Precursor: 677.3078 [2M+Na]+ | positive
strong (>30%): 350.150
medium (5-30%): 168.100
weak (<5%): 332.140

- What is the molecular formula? C15H22FN3O4
- Give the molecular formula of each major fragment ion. 168.100 C7H15NNaO2+
- Elucidated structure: COc1ccnc(CNC(=O)N2CC(OC)CC2(C)CO)c1F
- Name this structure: N-[(3-fluoro-4-methoxypyridin-2-yl)methyl]-2-(hydroxymethyl)-4-methoxy-2-methylpyrrolidine-1-carboxamide
- Instrument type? Bruker timsTOF Pro 2
- Energy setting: stepped 20/40/60 eV
- CCS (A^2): 249.0
